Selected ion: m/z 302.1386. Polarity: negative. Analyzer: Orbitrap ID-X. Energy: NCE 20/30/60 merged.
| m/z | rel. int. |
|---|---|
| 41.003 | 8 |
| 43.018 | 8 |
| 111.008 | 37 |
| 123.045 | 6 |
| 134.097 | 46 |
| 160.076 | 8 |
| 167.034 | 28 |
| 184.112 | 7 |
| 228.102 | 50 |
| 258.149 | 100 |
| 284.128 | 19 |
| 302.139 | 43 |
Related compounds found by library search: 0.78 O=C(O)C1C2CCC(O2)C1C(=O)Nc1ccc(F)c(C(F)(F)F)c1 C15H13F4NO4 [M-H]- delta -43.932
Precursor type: [M-H]-
State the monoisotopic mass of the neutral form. 303.1471
Formulas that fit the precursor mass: C18H22FNS (+0.6 ppm), C8H20F3N7S (+1.9 ppm), C17H21NO4 (-3.9 ppm), C9H23ClFN5O3 (-4.8 ppm), C13H17N7O2 (+5.0 ppm); 13 CHNOPSFCl formulas within 5 ppm
Which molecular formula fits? C17H21NO4
Observed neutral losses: CO2 (carbon dioxide) to 258.149
Groups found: carboxylic acid, amide, benzene ring
What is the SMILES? CCc1cccc(C)c1NC(=O)C1C2CCC(O2)C1C(=O)O
